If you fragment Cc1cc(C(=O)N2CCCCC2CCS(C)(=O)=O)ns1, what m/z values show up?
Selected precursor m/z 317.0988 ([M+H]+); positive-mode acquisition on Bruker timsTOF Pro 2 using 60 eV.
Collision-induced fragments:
- over 30%: 98.0067 [C4H4NS+], 126.0014 [C5H4NOS+]
- 5 to 30%: 70.9957 [C3H3S+]
- up to 5%: 95.0857 [C7H11+], 116.0175 [C4H6NOS+], 125.0173 [C5H5N2S+], 93.0711 [C7H9+]
